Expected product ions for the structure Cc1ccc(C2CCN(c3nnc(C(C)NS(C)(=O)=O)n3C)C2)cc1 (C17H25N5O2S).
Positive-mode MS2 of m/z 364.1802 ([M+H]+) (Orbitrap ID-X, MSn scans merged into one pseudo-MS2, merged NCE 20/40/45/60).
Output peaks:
strong (>30%): 111.0664 [C4H7N4+] 137.0820 [C6H9N4+] 145.1010 [C11H13+] 269.1762 [C16H21N4+] 364.1800 [C17H26N5O2S+]
medium (5-30%): 68.0494 [C4H6N+] 69.0446 82.0649 105.0697 [C8H9+] 232.0863 [C7H14N5O2S+] 243.1604 [C14H19N4+] 270.1715 [C15H20N5+]
